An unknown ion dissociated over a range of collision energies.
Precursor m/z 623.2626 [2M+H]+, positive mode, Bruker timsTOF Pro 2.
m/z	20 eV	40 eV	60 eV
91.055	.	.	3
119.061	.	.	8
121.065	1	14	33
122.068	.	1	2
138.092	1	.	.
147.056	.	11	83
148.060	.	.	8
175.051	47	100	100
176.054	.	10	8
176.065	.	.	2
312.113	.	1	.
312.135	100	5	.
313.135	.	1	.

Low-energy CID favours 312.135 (C17H18N3O3+), whereas high-energy CID favours 175.051 (C9H7N2O2+).
Q: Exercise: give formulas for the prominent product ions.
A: 312.135 C17H18N3O3+, 175.051 C9H7N2O2+, 147.056 C8H7N2O+, 121.065 C8H9O+
Q: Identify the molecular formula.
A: C17H17N3O3
Q: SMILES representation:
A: COc1cccc(CNC(=O)Cn2ccc(C)c(C#N)c2=O)c1
